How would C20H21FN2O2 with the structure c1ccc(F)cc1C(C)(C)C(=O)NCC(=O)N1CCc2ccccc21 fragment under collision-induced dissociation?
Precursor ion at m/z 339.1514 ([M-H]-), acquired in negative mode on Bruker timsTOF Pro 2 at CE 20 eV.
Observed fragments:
# s, 30-100%
220.078 [C12H11FNO2-] / 339.152 [C20H20FN2O2-]
# m, 5-30%
118.065 [C8H8N-] / 137.076 [C9H10F-]
# w, 0-5%
201.066 [C11H9N2O2-]
